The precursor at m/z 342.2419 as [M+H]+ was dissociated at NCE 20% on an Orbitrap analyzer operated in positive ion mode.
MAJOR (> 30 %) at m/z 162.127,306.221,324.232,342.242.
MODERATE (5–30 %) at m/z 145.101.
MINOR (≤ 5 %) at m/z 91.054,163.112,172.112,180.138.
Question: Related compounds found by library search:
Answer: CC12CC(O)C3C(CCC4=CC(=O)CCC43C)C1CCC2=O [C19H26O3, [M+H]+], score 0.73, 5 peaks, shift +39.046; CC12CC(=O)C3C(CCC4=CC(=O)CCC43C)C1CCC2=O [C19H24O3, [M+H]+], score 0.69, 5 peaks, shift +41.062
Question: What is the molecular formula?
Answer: C22H31NO2
Question: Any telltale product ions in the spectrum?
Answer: 91.054 = benzyl/tropylium
Question: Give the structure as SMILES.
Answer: CCCC(NC(CCC)C(O)c1ccccc1)C(O)c1ccccc1
